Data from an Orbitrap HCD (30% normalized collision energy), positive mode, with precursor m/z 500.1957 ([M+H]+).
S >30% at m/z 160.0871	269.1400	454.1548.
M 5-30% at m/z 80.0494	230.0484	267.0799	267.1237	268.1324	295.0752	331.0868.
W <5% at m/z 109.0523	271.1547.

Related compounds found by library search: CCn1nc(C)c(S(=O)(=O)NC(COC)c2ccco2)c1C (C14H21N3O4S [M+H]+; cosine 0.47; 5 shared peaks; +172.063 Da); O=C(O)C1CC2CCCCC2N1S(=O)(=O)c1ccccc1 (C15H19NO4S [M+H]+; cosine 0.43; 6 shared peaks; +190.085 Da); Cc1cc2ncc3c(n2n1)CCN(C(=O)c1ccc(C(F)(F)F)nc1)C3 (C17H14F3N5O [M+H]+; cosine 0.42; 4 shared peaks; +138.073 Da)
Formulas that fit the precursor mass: C24H29N5O5S (-1.0 ppm), C16H37Cl2F2N7S2 (-2.6 ppm), C21H36Cl2F5NS (+3.7 ppm); 152 CHNOPSFCl formulas within 5 ppm
Which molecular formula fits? C24H29N5O5S
Chemotaxonomic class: Organoheterocyclic compounds / Benzimidazoles
Tentative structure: c1(C)[nH]c(C)c(C(=O)OCC)c1S(=O)(=O)N1CCC(C(=O)N2CCn3c2nc2ccccc23)CC1
